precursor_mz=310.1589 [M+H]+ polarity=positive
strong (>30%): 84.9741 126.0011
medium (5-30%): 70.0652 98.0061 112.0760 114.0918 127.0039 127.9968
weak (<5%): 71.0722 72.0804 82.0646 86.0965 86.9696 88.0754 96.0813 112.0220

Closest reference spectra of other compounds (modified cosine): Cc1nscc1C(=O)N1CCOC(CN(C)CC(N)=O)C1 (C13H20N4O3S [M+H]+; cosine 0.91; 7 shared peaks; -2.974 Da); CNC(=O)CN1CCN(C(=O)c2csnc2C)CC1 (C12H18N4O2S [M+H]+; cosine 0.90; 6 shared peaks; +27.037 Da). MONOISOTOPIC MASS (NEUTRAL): 309.1511. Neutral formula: C15H23N3O2S. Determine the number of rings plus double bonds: 6. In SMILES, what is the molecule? Cc1nscc1C(=O)N(CC1CC1)CC1CN(C)CCO1. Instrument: Bruker timsTOF Pro 2. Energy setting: 60 eV. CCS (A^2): 178.9.
